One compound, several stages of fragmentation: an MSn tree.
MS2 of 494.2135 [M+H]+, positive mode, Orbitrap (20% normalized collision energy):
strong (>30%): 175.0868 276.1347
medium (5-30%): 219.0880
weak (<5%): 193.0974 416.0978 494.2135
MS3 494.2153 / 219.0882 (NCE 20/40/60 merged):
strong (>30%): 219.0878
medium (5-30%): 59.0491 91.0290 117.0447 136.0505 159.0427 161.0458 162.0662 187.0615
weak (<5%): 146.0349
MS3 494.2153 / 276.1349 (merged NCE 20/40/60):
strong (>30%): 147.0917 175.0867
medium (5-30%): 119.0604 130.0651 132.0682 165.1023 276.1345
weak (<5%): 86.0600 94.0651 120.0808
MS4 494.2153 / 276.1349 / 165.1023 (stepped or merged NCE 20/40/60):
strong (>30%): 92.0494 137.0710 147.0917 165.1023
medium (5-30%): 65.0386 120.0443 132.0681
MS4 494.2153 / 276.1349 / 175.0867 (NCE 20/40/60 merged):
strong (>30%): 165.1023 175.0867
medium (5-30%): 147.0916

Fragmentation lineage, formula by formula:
C24H28N7O5+, minus C14H17N3O3 gives C10H11N4O2+
C24H28N7O5+, minus C10H10N4O2 gives C14H18N3O3+, minus C5H5NO2 gives C9H13N2O+
C24H28N7O5+, minus C10H10N4O2 gives C14H18N3O3+, minus C4H7NO2 gives C10H11N2O+
1. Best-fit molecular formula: C24H27N7O5
2. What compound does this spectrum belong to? FGFR4-IN-1
3. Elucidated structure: COCCNc1cc(NC(=O)N2CCCc3cc(CN4CCOCC4=O)c(C=O)nc32)ncc1C#N
